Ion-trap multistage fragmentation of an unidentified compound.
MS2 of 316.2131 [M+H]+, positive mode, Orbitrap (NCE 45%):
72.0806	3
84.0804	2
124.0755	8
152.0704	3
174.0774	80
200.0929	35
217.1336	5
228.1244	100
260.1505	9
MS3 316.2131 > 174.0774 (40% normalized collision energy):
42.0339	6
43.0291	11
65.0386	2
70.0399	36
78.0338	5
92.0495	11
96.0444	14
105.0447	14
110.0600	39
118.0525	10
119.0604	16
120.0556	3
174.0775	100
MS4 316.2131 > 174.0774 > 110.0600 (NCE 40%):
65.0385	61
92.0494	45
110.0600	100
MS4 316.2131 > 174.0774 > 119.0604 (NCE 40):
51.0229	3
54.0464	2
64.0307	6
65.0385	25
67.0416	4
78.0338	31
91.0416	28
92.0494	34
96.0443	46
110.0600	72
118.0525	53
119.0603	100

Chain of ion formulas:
C17H26N5O+ -(C9H18O)-> C8H8N5+ -(CHN3)-> C7H7N2+
Formula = C17H25N5O
Smiles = C(C(C)C)n1c(-c2ccccn2)nnc1N1CCC(OC)CC1
